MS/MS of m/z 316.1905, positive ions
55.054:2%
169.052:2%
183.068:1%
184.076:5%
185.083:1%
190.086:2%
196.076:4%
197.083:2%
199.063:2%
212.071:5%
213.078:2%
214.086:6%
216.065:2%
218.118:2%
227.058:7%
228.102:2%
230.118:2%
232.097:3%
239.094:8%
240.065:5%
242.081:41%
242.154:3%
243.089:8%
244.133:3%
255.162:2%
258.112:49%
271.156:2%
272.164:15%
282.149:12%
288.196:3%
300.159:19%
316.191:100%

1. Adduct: [M+H]+
2. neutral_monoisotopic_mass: 315.1834
3. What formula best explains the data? C19H25NO3
4. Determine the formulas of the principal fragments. 300.159 C18H22NO3+, 272.164 C17H22NO2+, 258.112 C15H16NO3+
5. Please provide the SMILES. COc1cc2c(cc1OC)C1=CC(=O)C(CC(C)C)CN1CC2
6. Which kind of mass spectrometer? Orbitrap ID-X, MSn scans merged into one pseudo-MS2
7. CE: NCE 20/40/60 merged
